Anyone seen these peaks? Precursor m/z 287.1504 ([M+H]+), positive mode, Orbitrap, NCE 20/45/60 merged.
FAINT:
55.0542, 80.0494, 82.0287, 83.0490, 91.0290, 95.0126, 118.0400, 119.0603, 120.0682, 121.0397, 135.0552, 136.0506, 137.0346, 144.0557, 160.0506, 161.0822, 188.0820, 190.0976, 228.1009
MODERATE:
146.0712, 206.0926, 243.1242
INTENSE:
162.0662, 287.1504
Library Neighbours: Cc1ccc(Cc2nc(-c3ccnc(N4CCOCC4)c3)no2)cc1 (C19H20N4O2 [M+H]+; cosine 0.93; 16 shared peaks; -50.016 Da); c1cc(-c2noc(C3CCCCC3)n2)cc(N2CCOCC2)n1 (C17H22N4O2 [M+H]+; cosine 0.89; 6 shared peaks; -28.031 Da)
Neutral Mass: 286.1430
Candidate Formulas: C15H18N4O2 (+0.5 ppm), C10H21F3N4S (-2.7 ppm), C9H24Cl2N6 (-2.9 ppm), C12H19FN4O3 (-3.5 ppm); 10 CHNOPSFCl formulas within 5 ppm
Formula: C15H18N4O2
Fragments: 243.1242 C13H15N4O+, 146.0712 C8H8N3+, 55.0542 C4H7+
Groups: pyridine, morpholine
Smiles: CC1(c2nc(-c3ccnc(N4CCOCC4)c3)no2)CC1
